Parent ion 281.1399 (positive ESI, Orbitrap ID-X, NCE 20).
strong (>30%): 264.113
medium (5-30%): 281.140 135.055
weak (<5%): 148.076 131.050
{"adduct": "[M+H]+", "neutral_mass": "280.1324", "formula": "C16H16N4O", "fragments": "264.113 C16H14N3O+", "class": "Pyrrolopyridines", "smiles": "CC(N)c1ccc(C(=O)Nc2ccnc3[nH]ccc23)cc1"}
